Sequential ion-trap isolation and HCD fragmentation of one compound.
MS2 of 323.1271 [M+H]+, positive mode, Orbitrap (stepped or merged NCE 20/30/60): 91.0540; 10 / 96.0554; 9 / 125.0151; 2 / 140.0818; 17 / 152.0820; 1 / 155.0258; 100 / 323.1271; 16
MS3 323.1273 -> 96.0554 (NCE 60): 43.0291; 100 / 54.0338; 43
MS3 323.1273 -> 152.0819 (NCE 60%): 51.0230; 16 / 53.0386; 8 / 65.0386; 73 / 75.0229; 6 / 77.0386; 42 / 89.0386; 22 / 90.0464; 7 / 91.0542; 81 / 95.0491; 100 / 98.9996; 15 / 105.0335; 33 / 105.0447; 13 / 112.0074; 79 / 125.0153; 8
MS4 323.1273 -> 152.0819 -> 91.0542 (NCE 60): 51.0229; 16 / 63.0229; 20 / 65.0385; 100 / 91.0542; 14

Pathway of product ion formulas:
C15H20ClN4O2+ -(C11H14ClNO2)-> C4H6N3+
C15H20ClN4O2+ -(C8H10ClNO)-> C7H10N3O+ -(H3N3O)-> C7H7+
1. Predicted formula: C15H19ClN4O2
2. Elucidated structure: COc1ccc(CNCc2nnc3n2CCOCC3)c(Cl)c1
